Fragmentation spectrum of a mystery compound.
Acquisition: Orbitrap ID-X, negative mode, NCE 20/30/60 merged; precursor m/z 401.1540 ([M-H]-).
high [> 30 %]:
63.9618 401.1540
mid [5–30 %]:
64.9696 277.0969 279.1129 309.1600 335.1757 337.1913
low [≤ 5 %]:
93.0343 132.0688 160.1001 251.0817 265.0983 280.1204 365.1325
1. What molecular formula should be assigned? C21H26N2O4S
2. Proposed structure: CCCCOc1ccc(C(=O)Nc2ccc(N3CCCCS3(=O)=O)cc2)cc1
